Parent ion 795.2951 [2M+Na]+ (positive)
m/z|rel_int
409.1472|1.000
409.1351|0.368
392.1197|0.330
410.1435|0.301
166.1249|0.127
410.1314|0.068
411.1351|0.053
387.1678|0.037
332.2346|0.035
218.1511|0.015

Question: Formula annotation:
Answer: C18H22N6O2S
Question: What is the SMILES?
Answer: CCC(CC)n1nc(C)cc1C(=O)Nc1nc(-c2c[nH]c(C(N)=O)c2)cs1
Question: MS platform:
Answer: Bruker timsTOF Pro 2
Question: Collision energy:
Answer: 40 eV
Question: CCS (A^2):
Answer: 272.9
